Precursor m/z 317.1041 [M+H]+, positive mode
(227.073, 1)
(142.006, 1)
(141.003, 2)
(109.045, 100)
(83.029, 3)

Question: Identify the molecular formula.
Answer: C15H13FN4O3
Question: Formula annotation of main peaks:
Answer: 109.045 C7H6F+
Question: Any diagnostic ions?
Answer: 109.045 = fluorobenzyl
Question: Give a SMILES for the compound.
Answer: n1(Cc2ccccc2F)ncc2c(=O)n(CC(=O)OC)cnc21
Question: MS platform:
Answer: Orbitrap ID-X
Question: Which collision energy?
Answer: NCE 60%
